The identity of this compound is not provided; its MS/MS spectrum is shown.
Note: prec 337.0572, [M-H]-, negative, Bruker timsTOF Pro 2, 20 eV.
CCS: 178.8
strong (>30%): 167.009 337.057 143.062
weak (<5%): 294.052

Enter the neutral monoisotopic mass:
338.0638
Best-matching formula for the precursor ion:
C17H10FN4OS-
Give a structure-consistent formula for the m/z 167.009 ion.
C7H4FN2S-
Formula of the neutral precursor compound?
C17H11FN4OS
Degree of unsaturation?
14
Functional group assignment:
amide; benzene ring; pyrazole; thiazole; aryl fluoride
Write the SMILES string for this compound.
O=C(Nc1nc2ccc(F)cc2s1)c1c[nH]nc1-c1ccccc1
